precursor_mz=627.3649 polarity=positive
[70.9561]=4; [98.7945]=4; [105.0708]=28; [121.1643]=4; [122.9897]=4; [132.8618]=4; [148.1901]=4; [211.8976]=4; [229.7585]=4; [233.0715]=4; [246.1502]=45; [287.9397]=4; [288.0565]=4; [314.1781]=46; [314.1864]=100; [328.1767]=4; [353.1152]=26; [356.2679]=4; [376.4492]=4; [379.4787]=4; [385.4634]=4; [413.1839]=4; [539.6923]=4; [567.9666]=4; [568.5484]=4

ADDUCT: [2M+H]+
FORMULA: C18H23N3O2
SMILES: O=C(COCCc1ccccc1)N1CCCC(n2ccnc2)C1
INSTRUMENT: Bruker timsTOF Pro 2
COLLISION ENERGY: 20/40/60 eV combined
CCS: 231.6
